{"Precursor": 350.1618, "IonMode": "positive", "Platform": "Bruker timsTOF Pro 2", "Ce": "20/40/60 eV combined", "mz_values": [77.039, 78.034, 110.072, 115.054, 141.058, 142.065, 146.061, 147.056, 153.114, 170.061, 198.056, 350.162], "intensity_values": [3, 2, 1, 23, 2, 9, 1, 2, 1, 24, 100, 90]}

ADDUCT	[M+H]+
FORMULA	C19H19N5O2
FRAGMENTS	198.056 C12H8NO2+, 170.061 C11H8NO+, 142.065 C10H8N+
DIAGNOSTIC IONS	77.039 = phenyl
GROUPS	amide, benzene ring, pyridine
SMILES	CCc1nnc2n1CCN(C(=O)c1cccnc1Oc1ccccc1)C2
